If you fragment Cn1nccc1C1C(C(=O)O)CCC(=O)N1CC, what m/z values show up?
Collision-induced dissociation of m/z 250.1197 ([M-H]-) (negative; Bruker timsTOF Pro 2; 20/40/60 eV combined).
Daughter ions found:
       M/Z     height      label
================================
   81.0449        162    C4H5N2-
  133.0760         26    C8H9N2-
  135.0930        999   C8H11N2-
  206.1300        337 C11H16N3O-
  250.1194        648 C12H16N3O3-
CCS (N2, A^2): 168.9
